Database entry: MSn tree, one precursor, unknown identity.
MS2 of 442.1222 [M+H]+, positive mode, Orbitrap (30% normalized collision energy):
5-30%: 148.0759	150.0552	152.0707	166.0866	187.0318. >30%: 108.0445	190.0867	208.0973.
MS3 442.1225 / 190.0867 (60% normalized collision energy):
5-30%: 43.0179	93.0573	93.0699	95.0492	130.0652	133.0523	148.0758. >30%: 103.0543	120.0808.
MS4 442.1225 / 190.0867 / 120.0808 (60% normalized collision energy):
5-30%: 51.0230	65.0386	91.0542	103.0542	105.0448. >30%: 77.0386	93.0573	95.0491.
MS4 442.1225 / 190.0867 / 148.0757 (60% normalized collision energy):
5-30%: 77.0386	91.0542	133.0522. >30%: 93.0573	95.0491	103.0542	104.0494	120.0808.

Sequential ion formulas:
C19H19F3N3O6+, minus C8H7F3N2O4 gives C11H12NO2+, minus C3H2O2 gives C8H10N+
C19H19F3N3O6+, minus C8H7F3N2O4 gives C11H12NO2+, minus C2H2O gives C9H10NO+
Molecular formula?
C19H18F3N3O6
Enter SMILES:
CC(=O)Nc1ccc(OCC(C)(O)C(=O)Nc2ccc([N+](=O)[O-])c(C(F)(F)F)c2)cc1
Annotated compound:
Andarine
